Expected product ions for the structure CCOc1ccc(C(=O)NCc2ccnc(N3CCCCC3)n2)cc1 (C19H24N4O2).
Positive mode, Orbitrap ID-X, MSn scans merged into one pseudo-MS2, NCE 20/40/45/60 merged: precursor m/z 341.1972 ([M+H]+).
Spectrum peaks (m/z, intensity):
# large (>30%)
65.0384 [C5H5+] 121.0282 [C7H5O2+] 149.0595 [C9H9O2+] 192.1368 [C10H16N4+] 341.1967 [C19H25N4O2+]
# medium (5-30%)
111.0439 121.0393 [C6H5N2O+]
# small (<5%)
81.0447 [C4H5N2+] 82.0525 93.0334 [C6H5O+] 109.0633 [C5H7N3+] 323.1865 [C19H23N4O+]
